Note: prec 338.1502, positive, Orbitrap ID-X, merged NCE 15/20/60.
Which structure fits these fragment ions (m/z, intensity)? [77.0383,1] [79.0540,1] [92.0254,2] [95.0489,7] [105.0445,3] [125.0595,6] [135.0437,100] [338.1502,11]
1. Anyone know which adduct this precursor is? [M+H]+
2. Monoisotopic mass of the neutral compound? 337.1426
3. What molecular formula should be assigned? C19H19N3O3
4. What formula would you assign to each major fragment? 135.0437 C8H7O2+, 95.0489 C6H7O+
5. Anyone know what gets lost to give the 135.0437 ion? C11H13N3O
6. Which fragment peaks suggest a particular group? 135.0437 = methylenedioxybenzyl or methoxybenzoyl
7. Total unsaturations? 12
8. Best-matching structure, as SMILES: COc1ccc(C(=O)Nc2nnc(Cc3ccc(C)cc3C)o2)cc1
